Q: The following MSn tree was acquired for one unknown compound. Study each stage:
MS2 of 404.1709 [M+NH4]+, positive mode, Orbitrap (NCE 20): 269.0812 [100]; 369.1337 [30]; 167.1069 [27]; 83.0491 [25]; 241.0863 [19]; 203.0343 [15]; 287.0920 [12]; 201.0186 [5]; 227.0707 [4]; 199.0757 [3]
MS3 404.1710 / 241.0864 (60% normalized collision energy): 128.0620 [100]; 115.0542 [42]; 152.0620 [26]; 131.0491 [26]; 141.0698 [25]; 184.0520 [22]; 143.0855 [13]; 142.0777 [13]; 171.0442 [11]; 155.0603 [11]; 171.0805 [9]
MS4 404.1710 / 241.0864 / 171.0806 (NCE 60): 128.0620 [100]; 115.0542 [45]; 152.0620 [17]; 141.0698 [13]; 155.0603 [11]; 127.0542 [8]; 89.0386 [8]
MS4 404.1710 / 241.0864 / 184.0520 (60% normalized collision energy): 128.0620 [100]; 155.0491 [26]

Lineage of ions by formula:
C21H26NO7+, minus C6H13NO4 gives C15H13O3+, minus C3H5O gives C12H8O2+
- Neutral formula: C21H22O7
- Ontology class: Phenylpropanoids and polyketides > Coumarins and derivatives > Furanocoumarins
- Proposed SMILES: c12ccoc1c(OCC(O)C(C)(C)OC(=O)C(C)=CC)c1oc(=O)ccc1c2
